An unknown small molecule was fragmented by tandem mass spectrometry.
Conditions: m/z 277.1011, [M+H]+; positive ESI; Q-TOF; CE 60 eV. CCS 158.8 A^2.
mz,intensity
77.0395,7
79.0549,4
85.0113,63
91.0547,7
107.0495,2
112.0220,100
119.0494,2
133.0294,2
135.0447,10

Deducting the [M+H]+ adduct from the precursor gives 277.1011 - 1.0073 = 276.0938 Da.
35 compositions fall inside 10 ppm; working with C14H16N2O2S (+2.1 ppm; RDBE 8).
Key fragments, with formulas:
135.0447 C8H7O2+, loss of C6H10N2S
112.0220 C5H6NS+, loss of C9H11NO2
91.0547 C7H7+, loss of C7H10N2O2S; benzyl/tropylium
79.0549 C6H7+, loss of C8H10N2O2S
77.0395 C6H5+, loss of C8H12N2O2S; phenyl
With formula C14H16N2O2S, the structure that explains the spectrum is Cc1ncsc1CN(C)Cc1ccccc1C(=O)O.
